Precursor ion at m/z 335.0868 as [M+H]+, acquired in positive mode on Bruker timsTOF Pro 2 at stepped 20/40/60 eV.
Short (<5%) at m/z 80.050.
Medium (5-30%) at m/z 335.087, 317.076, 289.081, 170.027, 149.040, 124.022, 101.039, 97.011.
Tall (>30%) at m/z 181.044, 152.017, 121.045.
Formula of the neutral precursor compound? C16H15FN2O3S. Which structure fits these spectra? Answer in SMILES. O=C(NCC(C(=O)O)c1ccc(F)cc1)c1csc(C2CC2)n1.
